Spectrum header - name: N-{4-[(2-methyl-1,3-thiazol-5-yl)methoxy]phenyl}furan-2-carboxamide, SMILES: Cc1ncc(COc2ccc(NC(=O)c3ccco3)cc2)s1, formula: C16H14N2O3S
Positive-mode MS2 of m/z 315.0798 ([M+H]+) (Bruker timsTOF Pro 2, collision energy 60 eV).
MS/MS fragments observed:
70.9957 (305), 80.0500 (31, C5H6N+), 95.0130 (108, C5H3O2+), 98.0064 (84, C4H4NS+), 112.0221 (445, C5H6NS+), 113.0298 (999, C5H7NS+)
